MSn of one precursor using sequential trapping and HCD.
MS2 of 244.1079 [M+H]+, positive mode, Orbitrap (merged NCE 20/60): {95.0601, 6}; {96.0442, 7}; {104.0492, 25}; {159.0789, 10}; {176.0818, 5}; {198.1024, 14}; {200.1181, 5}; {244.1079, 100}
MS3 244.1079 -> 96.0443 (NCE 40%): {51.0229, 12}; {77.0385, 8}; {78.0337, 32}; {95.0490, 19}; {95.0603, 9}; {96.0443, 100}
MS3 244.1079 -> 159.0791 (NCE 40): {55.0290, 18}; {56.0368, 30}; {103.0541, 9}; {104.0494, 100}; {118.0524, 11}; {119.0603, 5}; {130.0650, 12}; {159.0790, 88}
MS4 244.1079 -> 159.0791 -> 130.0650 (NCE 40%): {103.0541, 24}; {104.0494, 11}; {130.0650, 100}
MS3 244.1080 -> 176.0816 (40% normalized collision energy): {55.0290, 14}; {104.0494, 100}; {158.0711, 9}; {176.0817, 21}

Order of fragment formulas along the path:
C13H14N3O2+ -(C4H5O2)-> C9H9N3+ -(HN2)-> C9H8N+
Q: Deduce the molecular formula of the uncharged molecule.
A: C13H13N3O2
Q: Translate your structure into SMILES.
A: O=C(O)C1CCc2nnc(-c3ccccc3)n2C1
